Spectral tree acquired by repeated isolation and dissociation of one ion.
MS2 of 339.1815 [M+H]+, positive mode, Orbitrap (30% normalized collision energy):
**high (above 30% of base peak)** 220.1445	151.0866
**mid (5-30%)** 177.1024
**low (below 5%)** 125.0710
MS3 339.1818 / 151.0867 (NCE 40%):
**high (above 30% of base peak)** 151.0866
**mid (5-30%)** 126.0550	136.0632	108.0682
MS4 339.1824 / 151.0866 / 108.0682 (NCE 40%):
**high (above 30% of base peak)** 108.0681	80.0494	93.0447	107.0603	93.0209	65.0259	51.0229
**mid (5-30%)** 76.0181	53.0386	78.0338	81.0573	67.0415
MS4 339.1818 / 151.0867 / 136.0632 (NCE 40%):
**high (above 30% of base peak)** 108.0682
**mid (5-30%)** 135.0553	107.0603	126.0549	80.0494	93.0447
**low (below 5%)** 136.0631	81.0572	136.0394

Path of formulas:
C19H23N4O2+, minus C11H12N2O gives C8H11N2O+, minus C2H3O gives C6H8N2+
C19H23N4O2+, minus C11H12N2O gives C8H11N2O+, minus CH3 gives C7H8N2O+
Q: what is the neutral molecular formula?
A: C19H22N4O2
Q: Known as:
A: 2-{1-[4-(4-methoxypyridin-2-yl)piperazin-1-yl]ethyl}-1,3-benzoxazole
Q: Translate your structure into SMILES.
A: c1cccc2oc(C(C)N3CCN(c4cc(OC)ccn4)CC3)nc12
